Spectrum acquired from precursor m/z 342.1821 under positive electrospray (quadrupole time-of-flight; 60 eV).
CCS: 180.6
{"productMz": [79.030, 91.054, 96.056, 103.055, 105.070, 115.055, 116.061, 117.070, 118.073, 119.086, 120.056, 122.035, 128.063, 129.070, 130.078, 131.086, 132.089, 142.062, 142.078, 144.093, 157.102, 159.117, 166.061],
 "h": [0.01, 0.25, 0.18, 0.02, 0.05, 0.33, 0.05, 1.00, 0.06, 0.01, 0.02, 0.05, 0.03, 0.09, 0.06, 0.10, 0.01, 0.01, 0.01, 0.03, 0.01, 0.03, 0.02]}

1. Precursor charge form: [M+H]+
2. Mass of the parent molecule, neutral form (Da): 341.1739
3. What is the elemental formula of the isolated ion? C19H24N3O3+
4. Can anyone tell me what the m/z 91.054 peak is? C7H7+
5. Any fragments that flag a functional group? 91.054 = benzyl/tropylium
6. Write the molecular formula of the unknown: C19H23N3O3
7. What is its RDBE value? 10
8. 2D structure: CC1(C)CCC(CC(=O)Nc2ccn(CC(=O)O)n2)c2ccccc21
